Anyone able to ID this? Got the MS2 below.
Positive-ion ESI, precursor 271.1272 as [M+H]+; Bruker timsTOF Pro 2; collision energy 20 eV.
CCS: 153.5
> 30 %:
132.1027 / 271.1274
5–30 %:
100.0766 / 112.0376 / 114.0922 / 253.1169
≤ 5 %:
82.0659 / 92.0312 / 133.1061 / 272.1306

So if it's [M+H]+, the molecule itself is 271.1272 - 1.0073 = 270.1199 Da.
How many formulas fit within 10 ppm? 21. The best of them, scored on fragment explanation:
C7H19ClN6O3 -2.9 ppm, 78%
C10H17F3N2O3 +2.9 ppm, 95%
C8H14N8O3 +3.8 ppm, 95%
C8H22N4O2S2 +5.6 ppm, 80%
C13H16F2N2O2 +7.2 ppm, 81%
Tie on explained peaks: C10H17F3N2O3 vs C8H14N8O3. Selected C10H17F3N2O3 at +2.9 ppm, RDBE 2.
The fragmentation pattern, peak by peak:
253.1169 C10H16F3N2O2+, loss of water (H2O)
132.1027 C6H14NO2+, loss of C4H4F3NO
114.0922 C6H12NO+, loss of C4H6F3NO2
112.0376 C3H5F3N+, loss of C7H13NO3
100.0766 C5H10NO+, loss of C5H8F3NO2
82.0659 C5H8N+, loss of C5H10F3NO3
Proposed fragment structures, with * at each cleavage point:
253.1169 *CC1CC(OC)CN1C(=O)CNCC(F)(F)F
132.1027 *N1CC(OC)CC1CO
114.0922 *CC1CC(OC)CN1*
112.0376 *CNCC(F)(F)F
It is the C10H17F3N2O3 compound drawn as COC1CC(CO)N(C(=O)CNCC(F)(F)F)C1.
